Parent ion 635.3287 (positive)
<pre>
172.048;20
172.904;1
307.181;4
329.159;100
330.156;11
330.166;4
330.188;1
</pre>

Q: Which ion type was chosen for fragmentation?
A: [2M+Na]+
Q: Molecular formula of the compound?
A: C15H22N4O3
Q: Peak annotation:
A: 329.159 C15H22N4NaO3+; 172.048 C7H7N3NaO+
Q: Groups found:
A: urea, morpholine
Q: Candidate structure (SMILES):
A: N(C(=O)N1CC(C)OC2(CCOC2)C1)c1cc(C)c(C)nn1
Q: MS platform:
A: Bruker timsTOF Pro 2
Q: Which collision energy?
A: 20/40/60 eV combined
Q: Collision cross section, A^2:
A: 250.4
